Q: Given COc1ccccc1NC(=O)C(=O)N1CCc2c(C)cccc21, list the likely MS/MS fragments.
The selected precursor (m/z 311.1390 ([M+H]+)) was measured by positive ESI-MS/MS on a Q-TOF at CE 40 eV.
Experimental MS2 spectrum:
94.066:4 <C6H8N+>; 105.070:4 <C8H9+>; 115.055:12 <C9H7+>;
116.052:4; 117.058:11 <C8H7N+>; 119.074:4 <C8H9N+>;
122.061:4 <C7H8NO+>; 132.081:37 <C9H10N+>; 134.097:13 <C9H12N+>;
135.032:7 <C7H5NO2+>; 140.050:4 <C10H6N+>; 142.066:100 <C10H8N+>;
145.053:2 <C9H7NO+>; 150.056:3 <C8H8NO2+>; 160.076:51 <C10H10NO+>
